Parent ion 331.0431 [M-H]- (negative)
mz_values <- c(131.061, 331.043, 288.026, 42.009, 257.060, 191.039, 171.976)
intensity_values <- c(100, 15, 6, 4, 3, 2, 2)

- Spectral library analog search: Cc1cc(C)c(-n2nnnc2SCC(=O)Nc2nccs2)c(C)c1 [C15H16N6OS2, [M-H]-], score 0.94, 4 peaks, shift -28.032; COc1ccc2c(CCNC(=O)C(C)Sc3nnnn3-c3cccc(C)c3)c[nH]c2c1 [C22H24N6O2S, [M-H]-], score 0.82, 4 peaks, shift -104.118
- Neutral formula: C13H12N6OS2
- What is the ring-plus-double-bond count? 11
- Substructure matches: amide, thioether, benzene ring, thiazole
- What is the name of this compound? 2-{[1-(4-methylphenyl)-1H-tetraazol-5-yl]sulfanyl}-N-(1,3-thiazol-2-yl)acetamide
- Any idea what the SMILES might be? Cc1ccc(-n2nnnc2SCC(=O)Nc2nccs2)cc1
- Instrument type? Orbitrap ID-X
- Collision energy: 15% (normalized)
